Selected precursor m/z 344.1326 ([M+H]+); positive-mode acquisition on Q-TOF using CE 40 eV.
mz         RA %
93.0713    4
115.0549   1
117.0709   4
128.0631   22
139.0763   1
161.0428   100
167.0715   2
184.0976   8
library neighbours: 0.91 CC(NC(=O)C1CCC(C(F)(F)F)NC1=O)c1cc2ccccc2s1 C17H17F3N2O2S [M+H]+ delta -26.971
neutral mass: 343.1242
formula: C19H21NO3S
precursor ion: C19H22NO3S+
fragments: 184.0976 C9H14NO3+, 161.0428 C10H9S+, 93.0713 C7H9+
smiles: c1ccc2sc(C(C)NC(=O)C34CCC(C(=O)O)(CC3)C4)cc2c1
name: 4-{[1-(1-benzothiophen-2-yl)ethyl]carbamoyl}bicyclo[2.2.1]heptane-1-carboxylic acid
